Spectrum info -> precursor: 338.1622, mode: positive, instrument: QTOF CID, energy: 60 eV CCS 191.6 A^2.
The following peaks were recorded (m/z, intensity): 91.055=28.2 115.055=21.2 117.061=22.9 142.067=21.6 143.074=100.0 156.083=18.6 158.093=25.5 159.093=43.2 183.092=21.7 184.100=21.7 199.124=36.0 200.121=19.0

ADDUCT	[M+H]+
FRAGMENTS	199.124 C13H15N2+; 184.100 C12H12N2+; 183.092 C12H11N2+; 159.093 C10H11N2+; 91.055 C7H7+
DIAGNOSTIC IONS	91.055 = benzyl/tropylium
FORMULA	C18H19N5O2
SMILES	c1cc(C(C)NC(=O)c2c[nH]c(=O)cn2)ccc1-n1nc(C)cc1C
NAME	N-{1-[4-(3,5-dimethyl-1H-pyrazol-1-yl)phenyl]ethyl}-5-oxo-4,5-dihydropyrazine-2-carboxamide
